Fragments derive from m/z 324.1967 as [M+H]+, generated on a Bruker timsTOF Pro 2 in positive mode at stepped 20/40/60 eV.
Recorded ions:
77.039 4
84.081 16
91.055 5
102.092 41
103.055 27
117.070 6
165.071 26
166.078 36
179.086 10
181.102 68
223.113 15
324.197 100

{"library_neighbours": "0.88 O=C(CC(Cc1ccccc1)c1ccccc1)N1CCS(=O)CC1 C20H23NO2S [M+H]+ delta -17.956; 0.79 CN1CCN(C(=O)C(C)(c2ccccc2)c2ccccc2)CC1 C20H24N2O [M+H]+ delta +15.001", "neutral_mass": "323.1885", "formula": "C21H25NO2", "groups": "amide, alcohol, benzene ring, piperidine", "smiles": "c1ccccc1CC(CC(=O)N1CCC(O)CC1)c1ccccc1", "name": "1-(4-hydroxypiperidin-1-yl)-3,4-diphenylbutan-1-one"}
